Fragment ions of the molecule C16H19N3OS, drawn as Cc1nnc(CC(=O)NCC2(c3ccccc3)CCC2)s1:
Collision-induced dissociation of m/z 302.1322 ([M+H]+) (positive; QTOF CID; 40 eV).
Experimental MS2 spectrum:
91.0549 : 100.0 <C7H7+>, 113.0174 : 14.3 <C4H5N2S+>, 115.0332 : 6.9 <C4H7N2S+>, 115.0548 : 2.3 <C9H7+>, 117.0703 : 7.7 <C9H9+>, 134.0971 : 5.7 <C9H12N+>, 141.0121 : 23.9 <C5H5N2OS+>, 158.0390 : 6.5 <C5H8N3OS+>
